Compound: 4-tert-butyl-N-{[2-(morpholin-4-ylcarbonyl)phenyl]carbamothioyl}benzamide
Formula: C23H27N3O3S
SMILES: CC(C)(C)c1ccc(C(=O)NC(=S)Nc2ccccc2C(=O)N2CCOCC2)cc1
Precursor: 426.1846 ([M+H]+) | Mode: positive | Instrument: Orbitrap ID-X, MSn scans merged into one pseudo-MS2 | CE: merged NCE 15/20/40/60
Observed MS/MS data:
88.075; 2 | 91.054; 5 | 105.070; 5 | 117.070; 4
118.078; 5 | 146.072; 5 | 161.096; 100 | 339.116; 65
